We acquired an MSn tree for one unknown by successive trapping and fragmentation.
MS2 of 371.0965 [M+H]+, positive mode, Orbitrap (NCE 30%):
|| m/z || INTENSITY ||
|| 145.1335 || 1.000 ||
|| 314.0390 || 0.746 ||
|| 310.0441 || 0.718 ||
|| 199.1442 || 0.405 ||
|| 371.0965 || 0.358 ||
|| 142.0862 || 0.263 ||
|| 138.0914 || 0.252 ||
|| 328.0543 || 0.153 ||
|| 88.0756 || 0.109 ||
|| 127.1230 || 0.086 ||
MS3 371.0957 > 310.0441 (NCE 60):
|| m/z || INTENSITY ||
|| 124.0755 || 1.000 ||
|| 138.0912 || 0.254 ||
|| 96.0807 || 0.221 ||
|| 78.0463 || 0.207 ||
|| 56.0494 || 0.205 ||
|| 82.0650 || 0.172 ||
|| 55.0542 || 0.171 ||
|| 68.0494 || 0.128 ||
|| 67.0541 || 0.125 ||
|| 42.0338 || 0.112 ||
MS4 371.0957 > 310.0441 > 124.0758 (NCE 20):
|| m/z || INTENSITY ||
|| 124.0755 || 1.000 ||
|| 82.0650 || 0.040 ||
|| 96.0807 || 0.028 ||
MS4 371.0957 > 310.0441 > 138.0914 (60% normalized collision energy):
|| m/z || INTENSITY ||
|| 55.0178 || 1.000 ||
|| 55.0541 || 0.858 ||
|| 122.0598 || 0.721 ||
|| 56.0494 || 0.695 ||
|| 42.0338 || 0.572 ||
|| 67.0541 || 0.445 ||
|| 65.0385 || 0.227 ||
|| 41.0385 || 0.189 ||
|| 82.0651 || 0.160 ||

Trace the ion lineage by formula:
C16H24BrN2O3+ -(C2H7NO)-> C14H17BrNO2+ -(C7H7BrO)-> C7H10NO+
C16H24BrN2O3+ -(C2H7NO)-> C14H17BrNO2+ -(C6H5BrO)-> C8H12NO+
Formula: C16H23BrN2O3
Smiles: CC1CN(C(=O)CCOc2ccccc2Br)CCN1CCO
